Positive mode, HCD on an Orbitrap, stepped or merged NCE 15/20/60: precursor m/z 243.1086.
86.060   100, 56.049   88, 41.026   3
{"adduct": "[M]+", "formula": "C9H15N4O4+", "fragments": "86.060 C4H8NO+; 56.049 C3H6N+", "class": "Morpholines", "smiles": "CCOC(=O)Nc1c[n+](N2CCOCC2)no1", "name": "molsidomine"}
